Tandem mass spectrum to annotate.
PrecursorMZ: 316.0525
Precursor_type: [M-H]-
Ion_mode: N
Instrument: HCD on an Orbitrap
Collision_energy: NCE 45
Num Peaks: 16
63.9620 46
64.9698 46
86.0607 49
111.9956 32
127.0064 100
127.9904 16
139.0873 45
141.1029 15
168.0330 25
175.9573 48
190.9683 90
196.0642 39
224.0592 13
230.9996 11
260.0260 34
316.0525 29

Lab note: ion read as [M-H]-, so M = 316.0525 + 1.0073 = 317.0598 Da.
Taking C12H16ClN3O3S from the 35 candidates at 5 ppm (-1.0 ppm error, RDBE 6).
Proposed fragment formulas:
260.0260 C9H11ClN3O2S-, loss of C3H4O
190.9683 C5H4ClN2O2S-, loss of C7H11NO
175.9573 C5H3ClNO2S-, loss of C7H12N2O
141.1029 C7H13N2O-, loss of C5H2ClNO2S
139.0873 C7H11N2O-, loss of C5H4ClNO2S
111.9956 C5H3ClN-, loss of C7H12N2O3S
86.0607 C4H8NO-, loss of C8H7ClN2O2S
64.9698 HO2S-, loss of C12H14ClN3O
63.9620 O2S-, loss of C12H15ClN3O
Observed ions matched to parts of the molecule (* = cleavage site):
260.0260 *N1CCC(NS(=O)(=O)c2cncc(Cl)c2)C1
190.9683 *NS(=O)(=O)c1cncc(Cl)c1
175.9573 *S(=O)(=O)c1cncc(Cl)c1
141.1029 *NC1CCN(C(=O)CC)C1
The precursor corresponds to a C12H16ClN3O3S species with structure CCC(=O)N1CCC(NS(=O)(=O)c2cncc(Cl)c2)C1.
